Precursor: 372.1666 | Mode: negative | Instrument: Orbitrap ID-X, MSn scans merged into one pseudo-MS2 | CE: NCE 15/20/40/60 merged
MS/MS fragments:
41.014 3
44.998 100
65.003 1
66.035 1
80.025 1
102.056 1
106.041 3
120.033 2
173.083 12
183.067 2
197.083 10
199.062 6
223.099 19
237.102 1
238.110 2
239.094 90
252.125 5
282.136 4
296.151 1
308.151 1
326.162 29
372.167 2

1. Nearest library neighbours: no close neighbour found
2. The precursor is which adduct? [M+HCOO]-
3. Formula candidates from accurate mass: C12H21F4N5O (+0.5 ppm), C10H26FN7S2 (+2.7 ppm), C11H26ClN5O4 (+3.3 ppm), C17H21N5O2 (-3.4 ppm); 15 CHNOPSFCl formulas within 5 ppm
4. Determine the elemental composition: C17H21N5O2
5. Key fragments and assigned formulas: 326.162 C17H20N5O2-, 223.099 C13H11N4-, 199.062 C10H7N4O-
6. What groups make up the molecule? alcohol; benzene ring; pyrimidine
7. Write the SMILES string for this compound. Cc1cccc(-c2nc3nc(C)cc(N(CCO)CCO)n3n2)c1
8. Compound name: 2-[(2-HYDROXYETHYL)[5-METHYL-2-(3-METHYLPHENYL)-[1,2,4]TRIAZOLO[1,5-A]PYRIMIDIN-7-YL]AMINO]ETHAN-1-OL
